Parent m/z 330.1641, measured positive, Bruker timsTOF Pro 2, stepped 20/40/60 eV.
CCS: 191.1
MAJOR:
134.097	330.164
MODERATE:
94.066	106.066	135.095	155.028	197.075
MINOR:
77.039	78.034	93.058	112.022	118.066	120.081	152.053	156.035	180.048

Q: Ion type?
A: [M+H]+
Q: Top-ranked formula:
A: C18H23N3OS
Q: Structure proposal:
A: c1(C(=O)NC(C)(C)c2ccc(C)nc2)sc(CC2CC2)nc1C
